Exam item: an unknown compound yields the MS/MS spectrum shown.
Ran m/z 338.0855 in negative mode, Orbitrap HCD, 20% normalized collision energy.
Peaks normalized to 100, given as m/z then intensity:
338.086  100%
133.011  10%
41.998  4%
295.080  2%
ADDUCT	[M-H]-
FORMULA	C19H17NO3S
NAME	propyl 4-[(1-benzothien-3-ylcarbonyl)amino]benzoate
SMILES	CCCOC(=O)c1ccc(NC(=O)c2csc3ccccc23)cc1
